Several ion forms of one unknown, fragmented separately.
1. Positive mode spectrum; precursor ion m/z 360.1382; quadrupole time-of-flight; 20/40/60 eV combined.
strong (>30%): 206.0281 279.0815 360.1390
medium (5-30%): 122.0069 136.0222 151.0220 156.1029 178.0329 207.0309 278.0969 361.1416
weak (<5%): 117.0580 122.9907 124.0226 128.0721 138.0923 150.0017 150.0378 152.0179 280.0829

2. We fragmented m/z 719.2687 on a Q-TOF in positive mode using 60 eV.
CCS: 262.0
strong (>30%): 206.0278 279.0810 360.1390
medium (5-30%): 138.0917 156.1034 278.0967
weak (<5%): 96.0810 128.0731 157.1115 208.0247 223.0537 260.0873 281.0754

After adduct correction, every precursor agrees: 359.1309 from 360.1382 as [M+H]+, 359.1307 from 719.2687 as [2M+H]+.
Formula: C18H21N3O3S
Fragments: from the [M+H]+ precursor, 206.0281 C10H8NO2S+, 178.0329 C9H8NOS+, 151.0220 C8H7OS+, 136.0222 C7H6NS+, 122.0069 C6H4NS+
Smiles: O=C1CCSc2ccc(C(=O)N3CC(NC(=O)C4CCC4)C3)cc2N1
